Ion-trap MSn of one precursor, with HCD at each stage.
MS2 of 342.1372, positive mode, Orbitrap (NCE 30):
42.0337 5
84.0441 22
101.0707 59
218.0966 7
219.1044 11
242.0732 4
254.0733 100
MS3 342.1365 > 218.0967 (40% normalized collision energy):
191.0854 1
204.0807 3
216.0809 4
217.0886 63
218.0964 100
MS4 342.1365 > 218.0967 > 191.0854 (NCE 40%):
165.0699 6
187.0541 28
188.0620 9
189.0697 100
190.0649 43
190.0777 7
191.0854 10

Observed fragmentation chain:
C19H21ClN3O+ -(C3H9ClN2O)-> C16H12N+ -(CHN)-> C15H11+
Q: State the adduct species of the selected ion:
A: [M+H]+
Q: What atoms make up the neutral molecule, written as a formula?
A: C19H20ClN3O
Q: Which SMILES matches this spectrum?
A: NC(=O)CCNCC(c1ccccc1Cl)c1c[nH]c2ccccc12
